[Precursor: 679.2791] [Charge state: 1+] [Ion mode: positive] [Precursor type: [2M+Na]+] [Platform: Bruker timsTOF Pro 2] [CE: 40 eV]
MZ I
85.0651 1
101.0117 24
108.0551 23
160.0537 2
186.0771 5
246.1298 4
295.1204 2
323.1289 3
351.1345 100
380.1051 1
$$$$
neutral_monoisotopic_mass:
328.1448
Elemental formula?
C16H17FN6O
Main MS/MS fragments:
186.0771 C9H8N5+
Candidate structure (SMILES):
Fc1cccc(CN(CC2CCCO2)c2ccc3nnnn3n2)c1
